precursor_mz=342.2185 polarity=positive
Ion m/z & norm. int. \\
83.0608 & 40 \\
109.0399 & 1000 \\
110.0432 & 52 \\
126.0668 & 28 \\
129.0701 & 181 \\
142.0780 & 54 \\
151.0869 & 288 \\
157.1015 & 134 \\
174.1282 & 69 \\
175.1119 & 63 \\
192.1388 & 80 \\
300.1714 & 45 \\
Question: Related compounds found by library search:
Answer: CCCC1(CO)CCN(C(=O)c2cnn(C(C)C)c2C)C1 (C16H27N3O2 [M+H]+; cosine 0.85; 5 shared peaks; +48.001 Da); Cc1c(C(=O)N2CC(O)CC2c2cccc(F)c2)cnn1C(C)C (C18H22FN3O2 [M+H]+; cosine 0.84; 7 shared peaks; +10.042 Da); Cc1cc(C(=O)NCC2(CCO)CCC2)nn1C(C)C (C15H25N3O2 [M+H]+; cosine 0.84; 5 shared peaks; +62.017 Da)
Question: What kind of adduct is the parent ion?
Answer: [M+H]+
Question: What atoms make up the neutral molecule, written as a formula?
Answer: C20H27N3O2
Question: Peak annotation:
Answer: 192.1388 C12H18NO+, 157.1015 C12H13+, 151.0869 C8H11N2O+, 129.0701 C10H9+, 109.0399 C5H5N2O+
Question: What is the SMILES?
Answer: CCC1(CNC(=O)c2cn(C(C)C)nc2C)OCCc2ccccc21
Question: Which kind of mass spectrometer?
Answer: Bruker timsTOF Pro 2
Question: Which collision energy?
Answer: 40 eV
Question: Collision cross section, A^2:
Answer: 187.3
